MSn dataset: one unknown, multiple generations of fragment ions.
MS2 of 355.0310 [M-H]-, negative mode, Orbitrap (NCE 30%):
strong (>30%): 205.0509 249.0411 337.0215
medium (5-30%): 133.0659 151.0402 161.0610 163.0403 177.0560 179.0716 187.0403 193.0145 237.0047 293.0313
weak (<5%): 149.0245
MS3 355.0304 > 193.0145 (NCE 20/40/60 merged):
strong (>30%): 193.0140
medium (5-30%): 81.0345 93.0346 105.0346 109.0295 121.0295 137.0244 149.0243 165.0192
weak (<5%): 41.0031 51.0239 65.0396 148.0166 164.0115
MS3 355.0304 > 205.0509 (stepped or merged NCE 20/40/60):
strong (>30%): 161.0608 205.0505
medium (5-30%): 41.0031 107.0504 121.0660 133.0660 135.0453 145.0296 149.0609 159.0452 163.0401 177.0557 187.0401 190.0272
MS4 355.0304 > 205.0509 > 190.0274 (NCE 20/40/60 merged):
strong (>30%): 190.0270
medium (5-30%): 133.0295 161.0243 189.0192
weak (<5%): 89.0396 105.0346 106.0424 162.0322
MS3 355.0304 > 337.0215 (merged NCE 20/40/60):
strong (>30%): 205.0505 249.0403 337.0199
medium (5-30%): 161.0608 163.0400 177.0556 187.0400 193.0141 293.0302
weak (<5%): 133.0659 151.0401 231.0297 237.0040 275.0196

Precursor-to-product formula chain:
C14H11O11- -(C5H6O6)-> C9H5O5-
C14H11O11- -(H2O)-> C14H9O10-
Neutral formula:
C14H12O11
Structure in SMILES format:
O=C(O)CC(C(=O)O)C1c2c(cc(O)c(O)c2O)C(=O)OC1C(=O)O
Substance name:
(2R)-2-[(3S)-3-carboxy-5,6,7-trihydroxy-1-oxo-3,4-dihydro-1H-2-benzopyran-4-yl]butanedioic acid
What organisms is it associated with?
Phyllanthus emblica, Terminalia chebula and others
